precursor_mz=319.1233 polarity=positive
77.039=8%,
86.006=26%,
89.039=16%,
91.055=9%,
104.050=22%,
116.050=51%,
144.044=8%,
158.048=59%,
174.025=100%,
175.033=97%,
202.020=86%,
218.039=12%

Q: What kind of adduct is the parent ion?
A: [M+H]+
Q: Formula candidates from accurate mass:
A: C7H20ClFN8OS (+2.2 ppm), C15H18N4O2S (+3.1 ppm), C14H20ClFN2O3 (+4.3 ppm), C7H23ClN8S2 (-4.8 ppm); 59 CHNOPSFCl formulas within 10 ppm
Q: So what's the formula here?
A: C15H18N4O2S
Q: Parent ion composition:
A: C15H19N4O2S+
Q: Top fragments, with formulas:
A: 218.039 C10H8N3OS+, 202.020 C10H6N2OS+, 175.033 C9H7N2S+, 174.025 C9H6N2S+, 77.039 C6H5+
Q: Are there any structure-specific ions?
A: 77.039 = phenyl
Q: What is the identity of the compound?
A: N-(2-{[2-(methylsulfanyl)-1-phenyl-1H-imidazol-5-yl]formamido}ethyl)acetamide
Q: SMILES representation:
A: CSc1ncc(C(=O)NCCNC(C)=O)n1-c1ccccc1
Q: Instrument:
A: Bruker timsTOF Pro 2
Q: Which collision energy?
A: 60 eV
Q: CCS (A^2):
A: 173.5
